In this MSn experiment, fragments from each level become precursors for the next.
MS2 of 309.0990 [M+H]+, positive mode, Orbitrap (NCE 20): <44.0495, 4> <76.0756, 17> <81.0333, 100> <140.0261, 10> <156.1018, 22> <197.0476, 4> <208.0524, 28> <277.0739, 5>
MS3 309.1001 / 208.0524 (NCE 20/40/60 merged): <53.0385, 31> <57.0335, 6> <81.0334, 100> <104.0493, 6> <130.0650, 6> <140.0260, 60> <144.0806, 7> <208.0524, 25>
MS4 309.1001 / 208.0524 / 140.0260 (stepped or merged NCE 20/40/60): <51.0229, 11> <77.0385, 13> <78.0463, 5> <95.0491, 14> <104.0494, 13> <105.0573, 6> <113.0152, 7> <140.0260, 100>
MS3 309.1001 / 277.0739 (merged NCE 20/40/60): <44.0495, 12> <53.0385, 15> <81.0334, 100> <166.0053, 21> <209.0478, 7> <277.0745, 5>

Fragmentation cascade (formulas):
C15H18ClN2O3+, minus CH4O gives C14H14ClN2O2+
formula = C15H17ClN2O3
smiles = COCCN(Cc1ccoc1)C(=O)Nc1ccccc1Cl
